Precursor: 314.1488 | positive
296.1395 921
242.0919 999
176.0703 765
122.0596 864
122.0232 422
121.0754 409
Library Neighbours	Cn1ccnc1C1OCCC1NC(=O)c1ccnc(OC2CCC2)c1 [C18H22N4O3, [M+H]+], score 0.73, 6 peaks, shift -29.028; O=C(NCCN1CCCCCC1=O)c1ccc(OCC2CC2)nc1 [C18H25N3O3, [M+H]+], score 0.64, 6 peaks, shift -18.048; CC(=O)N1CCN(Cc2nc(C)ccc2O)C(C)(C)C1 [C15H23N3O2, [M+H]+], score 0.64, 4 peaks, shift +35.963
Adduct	[M+H]+
Formula	C17H19N3O3
Smiles	c1(C(=O)NCC(O)c2ccccn2)ccnc(OCC2CC2)c1
Instrument	Orbitrap ID-X
Collision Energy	NCE 30%
